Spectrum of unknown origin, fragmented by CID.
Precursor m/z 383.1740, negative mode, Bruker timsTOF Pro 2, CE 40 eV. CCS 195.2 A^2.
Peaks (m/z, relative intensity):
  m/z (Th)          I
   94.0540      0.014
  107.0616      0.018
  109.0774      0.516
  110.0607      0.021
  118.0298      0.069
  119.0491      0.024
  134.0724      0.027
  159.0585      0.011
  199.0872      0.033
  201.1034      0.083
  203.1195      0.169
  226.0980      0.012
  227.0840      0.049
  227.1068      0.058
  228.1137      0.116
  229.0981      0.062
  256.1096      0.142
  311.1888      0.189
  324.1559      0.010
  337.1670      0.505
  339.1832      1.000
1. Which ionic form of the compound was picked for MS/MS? [M-H]-
2. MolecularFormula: C20H24N4O4
3. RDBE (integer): 11
4. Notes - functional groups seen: carboxylic acid, amide, benzene ring, piperidine, pyrazole
5. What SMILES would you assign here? Cc1nn(C)c(C)c1C(=O)Nc1cccc(C(=O)N2CCCCC2C(=O)O)c1
